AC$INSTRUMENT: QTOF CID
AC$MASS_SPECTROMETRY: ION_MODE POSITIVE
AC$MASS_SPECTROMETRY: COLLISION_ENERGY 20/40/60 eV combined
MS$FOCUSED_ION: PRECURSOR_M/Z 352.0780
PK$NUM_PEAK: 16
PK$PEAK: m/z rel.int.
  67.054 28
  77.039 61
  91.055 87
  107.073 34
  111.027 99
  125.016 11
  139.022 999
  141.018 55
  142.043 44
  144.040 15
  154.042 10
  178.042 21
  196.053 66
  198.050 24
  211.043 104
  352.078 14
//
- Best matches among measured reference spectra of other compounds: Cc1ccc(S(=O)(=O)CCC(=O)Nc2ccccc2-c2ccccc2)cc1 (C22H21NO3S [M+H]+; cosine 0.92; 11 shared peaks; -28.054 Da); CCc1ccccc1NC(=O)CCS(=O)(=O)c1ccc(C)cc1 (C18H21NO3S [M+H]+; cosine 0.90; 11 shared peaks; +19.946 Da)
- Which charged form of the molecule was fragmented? [M+H]+
- Molecular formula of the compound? C17H18ClNO3S
- Ion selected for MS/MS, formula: C17H19ClNO3S+
- Main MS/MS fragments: 211.043 C10H11O3S+, 139.022 C7H7OS+, 111.027 C6H7S+
- Which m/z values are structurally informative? 77.039 = phenyl
- Write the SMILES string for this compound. c1cc(S(=O)(=O)CCC(=O)Nc2cccc(Cl)c2C)ccc1C
